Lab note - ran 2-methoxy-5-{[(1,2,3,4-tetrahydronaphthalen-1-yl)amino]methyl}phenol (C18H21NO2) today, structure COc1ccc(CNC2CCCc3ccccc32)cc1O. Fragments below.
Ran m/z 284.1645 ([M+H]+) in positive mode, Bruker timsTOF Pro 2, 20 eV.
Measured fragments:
'77.0391': 3 = C6H5+;
'79.0546': 3 = C6H7+;
'91.0550': 4 = C7H7+;
'93.0705': 4 = C7H9+;
'95.0858': 3 = C7H11+;
'119.0864': 6 = C9H11+;
'121.0662': 2 = C8H9O+;
'147.0814': 61 = C10H11O+;
'164.1079': 43 = C10H14NO+;
'284.1648': 100 = C18H22NO2+
Ion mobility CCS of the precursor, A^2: 172.0
